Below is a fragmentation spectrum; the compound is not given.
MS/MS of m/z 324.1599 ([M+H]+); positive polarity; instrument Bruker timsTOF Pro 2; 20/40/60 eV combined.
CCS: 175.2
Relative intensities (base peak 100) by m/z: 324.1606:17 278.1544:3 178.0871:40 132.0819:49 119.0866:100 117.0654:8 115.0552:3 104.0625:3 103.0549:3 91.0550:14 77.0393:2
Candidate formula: C20H21NO3
Best-matching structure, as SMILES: Cc1ccc(C)c(CC(=O)N2CCC(C(=O)O)c3ccccc32)c1
